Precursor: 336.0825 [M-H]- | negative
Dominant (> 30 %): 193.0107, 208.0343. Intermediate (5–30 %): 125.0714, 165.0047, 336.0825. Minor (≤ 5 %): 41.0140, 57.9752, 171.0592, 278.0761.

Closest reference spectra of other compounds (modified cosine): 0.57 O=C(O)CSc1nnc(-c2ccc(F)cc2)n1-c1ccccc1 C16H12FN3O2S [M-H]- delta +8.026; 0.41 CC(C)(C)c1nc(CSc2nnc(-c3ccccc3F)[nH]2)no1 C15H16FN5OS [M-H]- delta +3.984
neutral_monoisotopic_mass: 337.0896
Which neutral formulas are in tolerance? C9H15F4N3O6 (+0.2 ppm), C15H16FN3O3S (+0.4 ppm), C16H20NO3PS (-1.1 ppm), C11H19ClF3NO5 (-1.8 ppm), C20H13F2NO2 (-4.9 ppm); 42 CHNOPSFCl formulas within 5 ppm
Based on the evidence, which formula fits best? C15H16FN3O3S
Proposed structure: O=C(O)CSc1nnc(-c2ccc(F)cc2)n1CC1CCCO1
MS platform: Orbitrap ID-X
Which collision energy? merged NCE 15/20/60
